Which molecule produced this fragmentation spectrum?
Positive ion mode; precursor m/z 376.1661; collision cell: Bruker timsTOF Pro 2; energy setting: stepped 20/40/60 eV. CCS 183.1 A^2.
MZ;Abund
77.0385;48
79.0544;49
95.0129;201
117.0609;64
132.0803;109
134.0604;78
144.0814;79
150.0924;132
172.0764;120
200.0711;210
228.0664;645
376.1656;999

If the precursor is [M+H]+, then M = 376.1661 - 1.0073 = 375.1588 Da.
85 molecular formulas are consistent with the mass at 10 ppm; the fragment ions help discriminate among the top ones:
C22H21N3O3 +1.4 ppm, 96%
C19H22FN3O4 -1.6 ppm, 96%
C20H26NO4P -3.0 ppm, 96%
C21H26ClNO3 -3.5 ppm, 96%
C17H22ClN7O +3.7 ppm, 96%
Result: C22H21N3O3 (+1.4 ppm, RDBE 14). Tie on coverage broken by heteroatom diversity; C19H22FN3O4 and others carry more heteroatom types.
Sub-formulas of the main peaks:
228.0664 C13H10NO3+, loss of C9H12N2
200.0711 C12H10NO2+, loss of C10H12N2O
172.0764 C11H10NO+, loss of C11H12N2O2
144.0814 C10H10N+, loss of C12H12N2O3
134.0604 C8H8NO+, loss of C14H14N2O2
132.0803 C9H10N+, loss of C13H12N2O3
95.0129 C5H3O2+, loss of C17H19N3O
77.0385 C6H5+, loss of C16H17N3O3; phenyl
Output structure Cc1ccc(C(=O)Nc2cccc3c2CCN3C)cc1NC(=O)c1ccco1, formula C22H21N3O3.
